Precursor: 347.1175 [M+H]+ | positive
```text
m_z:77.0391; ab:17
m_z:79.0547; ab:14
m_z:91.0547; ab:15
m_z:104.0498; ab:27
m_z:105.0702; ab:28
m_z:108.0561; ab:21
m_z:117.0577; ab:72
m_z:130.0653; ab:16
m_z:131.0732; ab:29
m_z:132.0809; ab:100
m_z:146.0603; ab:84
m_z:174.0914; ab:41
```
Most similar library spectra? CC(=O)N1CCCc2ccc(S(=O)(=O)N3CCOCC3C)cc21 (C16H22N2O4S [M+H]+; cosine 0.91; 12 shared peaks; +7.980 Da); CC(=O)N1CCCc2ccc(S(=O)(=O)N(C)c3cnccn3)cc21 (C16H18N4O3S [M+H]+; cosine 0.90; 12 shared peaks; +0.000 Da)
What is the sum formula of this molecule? C16H18N4O3S
Anyone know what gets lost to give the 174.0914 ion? C5H7N3O2S
SMILES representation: CC(=O)N1CCCc2ccc(S(=O)(=O)N(C)c3cccnn3)cc21
Instrument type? Bruker timsTOF Pro 2
Energy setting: 60 eV
Collision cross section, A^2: 173.6
